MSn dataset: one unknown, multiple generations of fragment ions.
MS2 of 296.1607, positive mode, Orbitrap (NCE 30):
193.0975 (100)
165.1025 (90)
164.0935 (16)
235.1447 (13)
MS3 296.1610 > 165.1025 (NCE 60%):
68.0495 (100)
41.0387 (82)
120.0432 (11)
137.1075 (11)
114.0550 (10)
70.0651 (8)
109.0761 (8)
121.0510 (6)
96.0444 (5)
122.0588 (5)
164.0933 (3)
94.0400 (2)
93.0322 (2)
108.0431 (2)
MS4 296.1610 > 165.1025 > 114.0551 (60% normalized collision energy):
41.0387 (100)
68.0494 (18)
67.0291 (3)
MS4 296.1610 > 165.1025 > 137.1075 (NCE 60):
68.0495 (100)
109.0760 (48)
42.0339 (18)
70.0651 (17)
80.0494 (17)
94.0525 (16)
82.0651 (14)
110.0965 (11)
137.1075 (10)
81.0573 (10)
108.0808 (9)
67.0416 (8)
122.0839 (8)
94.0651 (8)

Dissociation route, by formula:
C14H22N3O4+ -(C5H9NO3)-> C9H13N2O+ -(CO)-> C8H13N2+
1. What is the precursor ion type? [M+H]+
2. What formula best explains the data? C14H21N3O4
3. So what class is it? Amino acids, peptides, and analogues
4. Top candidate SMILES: CC(CC12CCCN1C(=O)C1CCCN1C2=O)OC(N)=O
